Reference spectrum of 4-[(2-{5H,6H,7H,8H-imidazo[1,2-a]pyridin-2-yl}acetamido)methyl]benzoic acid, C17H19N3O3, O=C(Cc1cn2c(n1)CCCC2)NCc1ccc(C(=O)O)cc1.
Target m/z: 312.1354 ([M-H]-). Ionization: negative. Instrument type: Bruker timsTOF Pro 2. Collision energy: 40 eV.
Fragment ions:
107.0617:0.43
131.0617:0.09
133.0770:0.28
135.0928:1.00
Ion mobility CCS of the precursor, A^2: 170.3
